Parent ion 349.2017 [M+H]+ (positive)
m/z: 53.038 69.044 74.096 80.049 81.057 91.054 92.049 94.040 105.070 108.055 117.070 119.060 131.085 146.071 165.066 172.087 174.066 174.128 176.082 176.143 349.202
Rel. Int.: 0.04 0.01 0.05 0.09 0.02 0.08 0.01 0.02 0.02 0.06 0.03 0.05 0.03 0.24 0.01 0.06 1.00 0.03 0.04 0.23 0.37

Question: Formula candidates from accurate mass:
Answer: C13H28N6O3S (+0.2 ppm), C21H24N4O (-1.7 ppm), C10H26F2N6O5 (+3.3 ppm); 16 CHNOPSFCl formulas within 5 ppm
Question: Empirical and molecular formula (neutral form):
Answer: C21H24N4O
Question: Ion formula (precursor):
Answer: C21H25N4O+
Question: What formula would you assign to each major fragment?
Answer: 176.143 C12H18N+; 176.082 C9H10N3O+; 174.066 C9H8N3O+; 146.071 C8H8N3+; 117.070 C9H9+; 91.054 C7H7+; 80.049 C5H6N+; 53.038 C4H5+
Question: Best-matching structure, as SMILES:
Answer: Cc1nc2ccnn2c(C)c1C(=O)N1CCCC(c2ccccc2)CC1
Question: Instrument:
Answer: Orbitrap ID-X
Question: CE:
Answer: merged NCE 20/30/45/60
